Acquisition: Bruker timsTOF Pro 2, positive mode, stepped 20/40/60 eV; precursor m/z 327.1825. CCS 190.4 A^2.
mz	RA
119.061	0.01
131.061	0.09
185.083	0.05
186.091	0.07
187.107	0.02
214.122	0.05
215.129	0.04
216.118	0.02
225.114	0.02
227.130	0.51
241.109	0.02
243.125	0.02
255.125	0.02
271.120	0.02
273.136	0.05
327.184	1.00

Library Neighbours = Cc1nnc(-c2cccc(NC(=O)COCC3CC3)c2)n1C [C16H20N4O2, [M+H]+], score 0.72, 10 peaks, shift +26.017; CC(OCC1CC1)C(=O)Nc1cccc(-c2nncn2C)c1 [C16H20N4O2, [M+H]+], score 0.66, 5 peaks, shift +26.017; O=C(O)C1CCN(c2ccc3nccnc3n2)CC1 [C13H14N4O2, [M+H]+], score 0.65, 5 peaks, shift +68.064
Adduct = [M+H]+
Formula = C18H22N4O2
Smiles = O=C(COCC1CC1)Nc1ccc(-c2nnc3n2CCCC3)cc1
Name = 2-(cyclopropylmethoxy)-N-(4-{5H,6H,7H,8H-[1,2,4]triazolo[4,3-a]pyridin-3-yl}phenyl)acetamide
